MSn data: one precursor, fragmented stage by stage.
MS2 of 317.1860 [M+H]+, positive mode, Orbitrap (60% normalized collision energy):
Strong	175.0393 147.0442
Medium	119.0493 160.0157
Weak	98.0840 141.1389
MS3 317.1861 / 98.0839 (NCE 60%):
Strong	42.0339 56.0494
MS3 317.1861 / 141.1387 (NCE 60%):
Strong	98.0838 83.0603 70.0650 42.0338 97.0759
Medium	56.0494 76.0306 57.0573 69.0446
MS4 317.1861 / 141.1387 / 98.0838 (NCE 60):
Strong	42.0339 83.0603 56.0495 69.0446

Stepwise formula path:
C18H25N2O3+, minus C13H15O3 gives C5H10N2+
C18H25N2O3+, minus C10H8O3 gives C8H17N2+, minus C3H7 gives C5H10N2+
- What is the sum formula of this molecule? C18H24N2O3
- Give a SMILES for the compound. COc1ccc2occ(C(=O)N3CCN(C)CC3C(C)C)c2c1
